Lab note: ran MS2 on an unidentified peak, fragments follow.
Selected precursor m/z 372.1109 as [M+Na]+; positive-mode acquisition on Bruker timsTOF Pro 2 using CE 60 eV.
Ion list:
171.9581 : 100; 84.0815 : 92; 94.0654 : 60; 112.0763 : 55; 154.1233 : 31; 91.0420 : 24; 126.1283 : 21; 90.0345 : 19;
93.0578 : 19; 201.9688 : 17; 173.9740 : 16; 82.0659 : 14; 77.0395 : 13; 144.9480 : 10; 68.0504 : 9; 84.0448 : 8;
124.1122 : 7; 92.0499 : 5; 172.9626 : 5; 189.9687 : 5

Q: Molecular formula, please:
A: C15H19N5O3S
Q: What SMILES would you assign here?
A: CC1Cc2cc(S(=O)(=O)N3CCC(Cc4nnn[nH]4)C3)ccc2O1
